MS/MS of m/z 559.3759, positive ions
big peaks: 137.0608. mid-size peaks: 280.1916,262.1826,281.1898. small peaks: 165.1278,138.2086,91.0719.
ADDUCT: [2M+H]+
FORMULA: C16H25NO3
FRAGMENTS: 280.1916 C16H26NO3+, 262.1826 C16H24NO2+, 137.0608 C8H9O2+
SMILES: CCCc1occc1C(=O)N1CCC(O)CC(C)(C)C1
INSTRUMENT: Bruker timsTOF Pro 2
COLLISION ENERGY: 60 eV
CCS: 235.5
